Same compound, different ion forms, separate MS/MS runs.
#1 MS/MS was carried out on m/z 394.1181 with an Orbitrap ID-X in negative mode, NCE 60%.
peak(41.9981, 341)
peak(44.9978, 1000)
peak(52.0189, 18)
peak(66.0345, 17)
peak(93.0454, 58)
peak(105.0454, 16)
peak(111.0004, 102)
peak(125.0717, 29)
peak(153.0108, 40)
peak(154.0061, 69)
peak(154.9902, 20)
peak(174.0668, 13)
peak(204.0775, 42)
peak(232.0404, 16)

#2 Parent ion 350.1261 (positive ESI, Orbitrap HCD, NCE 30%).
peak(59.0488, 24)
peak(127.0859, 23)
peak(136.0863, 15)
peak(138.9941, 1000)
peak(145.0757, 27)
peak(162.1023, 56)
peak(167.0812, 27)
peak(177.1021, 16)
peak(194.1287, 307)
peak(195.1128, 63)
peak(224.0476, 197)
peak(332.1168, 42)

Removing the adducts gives 349.1199 from 394.1181 as [M+HCOO]-, 349.1188 from 350.1261 as [M+H]+.
Q: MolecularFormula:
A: C17H20ClN3O3
Q: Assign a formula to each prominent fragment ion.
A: from the [M+HCOO]- precursor, 204.0775 C10H10N3O2-, 154.0061 C7H5ClNO-, 111.0004 C6H4Cl-, 93.0454 C5H5N2-, 41.9981 CNO-
Q: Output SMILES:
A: COCCn1cc(C2OCCC2NC(=O)c2ccc(Cl)cc2)cn1
